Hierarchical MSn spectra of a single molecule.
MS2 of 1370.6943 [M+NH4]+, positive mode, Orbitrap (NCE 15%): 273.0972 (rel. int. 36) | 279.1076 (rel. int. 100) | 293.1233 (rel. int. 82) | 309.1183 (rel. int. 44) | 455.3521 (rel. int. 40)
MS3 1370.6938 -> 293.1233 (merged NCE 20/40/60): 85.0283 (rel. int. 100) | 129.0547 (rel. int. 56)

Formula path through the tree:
C64H108NO30+ -(C52H87NO22)-> C12H21O8+
Proposed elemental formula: C64H104O30
Which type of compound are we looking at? Prenol lipids / Terpene glycosides
Predicted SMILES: CC1OC(OC2C(OC3CCC4(C)C(CCC5(C)C4CC=C4C6CC(C)(C)CCC6(C(=O)OC6OCC(O)C(O)C6OC6OC(C)C(OC7OC(CO)C(O)C(O)C7O)C(O)C6O)C(O)CC45C)C3(C)C)OC(CO)C(OC3OCC(O)C(O)C3O)C2O)C(O)C(O)C1O
